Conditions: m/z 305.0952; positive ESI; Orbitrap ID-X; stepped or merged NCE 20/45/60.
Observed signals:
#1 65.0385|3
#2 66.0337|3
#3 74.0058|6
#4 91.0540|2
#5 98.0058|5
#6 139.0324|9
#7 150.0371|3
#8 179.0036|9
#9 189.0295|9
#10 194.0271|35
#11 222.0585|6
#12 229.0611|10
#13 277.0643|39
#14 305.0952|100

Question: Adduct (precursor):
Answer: [M+H]+
Question: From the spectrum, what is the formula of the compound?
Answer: C15H16N2O3S
Question: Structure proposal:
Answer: Cc1cc(Oc2ccc(C(=O)OCC)cc2)nc(SC)n1
